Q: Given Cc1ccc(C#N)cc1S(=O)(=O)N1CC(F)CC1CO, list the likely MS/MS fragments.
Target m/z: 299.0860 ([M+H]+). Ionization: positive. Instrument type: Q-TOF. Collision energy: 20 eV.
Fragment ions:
mz RelativeIntensity
82.065 11
99.068 9
116.050 59
144.056 12
180.012 42
261.069 29
281.076 100
299.086 10
CCS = 162.9
